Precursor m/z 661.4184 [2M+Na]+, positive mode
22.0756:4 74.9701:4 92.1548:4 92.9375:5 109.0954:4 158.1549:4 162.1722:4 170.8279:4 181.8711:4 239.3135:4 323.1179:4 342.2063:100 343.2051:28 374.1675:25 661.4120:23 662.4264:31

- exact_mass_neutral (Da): 319.2147
- Identify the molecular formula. C19H29NO3
- PRECURSOR_FORMULA: C38H58N2NaO6+
- Hydrogen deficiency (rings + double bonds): 6
- Structure, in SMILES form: COC(C)(C(=O)NCC1CCCOC1C(C)C)c1ccccc1
- Which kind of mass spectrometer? Bruker timsTOF Pro 2
- Collision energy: 20 eV
- Collision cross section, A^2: 242.2
